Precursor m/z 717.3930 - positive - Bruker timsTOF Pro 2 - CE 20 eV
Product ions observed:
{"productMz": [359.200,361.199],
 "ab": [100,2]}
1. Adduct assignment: [2M+H]+
2. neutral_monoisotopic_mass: 358.1926
3. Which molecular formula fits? C17H30N2O4S
